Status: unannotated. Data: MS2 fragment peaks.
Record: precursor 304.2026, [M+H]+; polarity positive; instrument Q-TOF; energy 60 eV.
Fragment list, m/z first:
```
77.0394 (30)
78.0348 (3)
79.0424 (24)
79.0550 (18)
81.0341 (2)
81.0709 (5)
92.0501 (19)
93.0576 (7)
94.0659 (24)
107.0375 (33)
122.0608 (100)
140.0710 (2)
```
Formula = C17H25N3O2
Smiles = COc1cccc(CNC(=O)NC2CC2C2CCCCC2)n1
